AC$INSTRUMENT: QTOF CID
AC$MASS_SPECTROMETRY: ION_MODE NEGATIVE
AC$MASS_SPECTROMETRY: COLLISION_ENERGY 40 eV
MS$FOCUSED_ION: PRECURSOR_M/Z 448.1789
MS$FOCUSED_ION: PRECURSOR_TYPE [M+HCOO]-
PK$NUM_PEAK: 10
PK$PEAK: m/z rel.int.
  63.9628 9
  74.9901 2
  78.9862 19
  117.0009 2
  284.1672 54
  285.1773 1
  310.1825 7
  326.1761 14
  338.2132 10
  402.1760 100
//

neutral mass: 403.1817
precursor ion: C23H30NO6S-
fragments: 402.1760 C22H28NO4S-, 338.2132 C22H28NO2-, 284.1672 C18H22NO2-, 78.9862 CH3O2S-, 63.9628 O2S-
neutral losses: CH2O2 (formic acid from the adduct) to 402.1760
formula: C22H29NO4S
rdbe: 9
groups: amide, methoxy, benzene ring
name: N-(1,1-dioxo-1lambda6-thiolan-3-yl)-3-(4-methoxyphenyl)adamantane-1-carboxamide
smiles: COc1ccc(C23CC4CC(CC(C(=O)NC5CCS(=O)(=O)C5)(C4)C2)C3)cc1
